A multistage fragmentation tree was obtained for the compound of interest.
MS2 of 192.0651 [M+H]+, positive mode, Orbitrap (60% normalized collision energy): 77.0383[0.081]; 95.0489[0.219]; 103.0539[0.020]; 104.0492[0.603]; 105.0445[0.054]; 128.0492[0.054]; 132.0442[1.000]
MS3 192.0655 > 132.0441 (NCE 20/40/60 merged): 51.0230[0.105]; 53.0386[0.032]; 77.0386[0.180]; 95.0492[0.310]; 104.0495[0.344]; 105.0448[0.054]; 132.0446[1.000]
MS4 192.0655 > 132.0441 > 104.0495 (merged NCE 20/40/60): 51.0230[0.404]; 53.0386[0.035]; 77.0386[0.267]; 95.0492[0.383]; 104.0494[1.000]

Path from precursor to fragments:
C10H10NO3+ -(C2H4O2)-> C8H6NO+ -(CO)-> C7H6N+
Molecular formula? C10H9NO3. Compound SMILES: C1(CC(=O)O)NC(=O)c2ccccc21.
